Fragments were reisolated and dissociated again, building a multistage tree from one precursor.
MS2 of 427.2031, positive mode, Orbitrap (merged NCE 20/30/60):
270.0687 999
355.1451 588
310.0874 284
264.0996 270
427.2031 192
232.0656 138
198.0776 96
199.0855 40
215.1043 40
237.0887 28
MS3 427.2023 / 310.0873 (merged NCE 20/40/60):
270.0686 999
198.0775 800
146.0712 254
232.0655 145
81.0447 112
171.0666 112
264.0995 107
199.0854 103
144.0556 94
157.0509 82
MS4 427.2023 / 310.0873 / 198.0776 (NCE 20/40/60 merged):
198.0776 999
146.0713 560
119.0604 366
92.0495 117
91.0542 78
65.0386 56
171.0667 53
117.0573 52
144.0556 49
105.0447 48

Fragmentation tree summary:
C20H27N8OS+, minus C6H15NO gives C14H12N7S+, minus C4H4N2S gives C10H8N5+
1. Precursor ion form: [M+H]+
2. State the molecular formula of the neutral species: C20H26N8OS
3. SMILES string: CCN(Cc1cc(Nc2nc(C)cn3c(-c4cn[nH]c4)cnc23)sn1)C(C)(C)CO
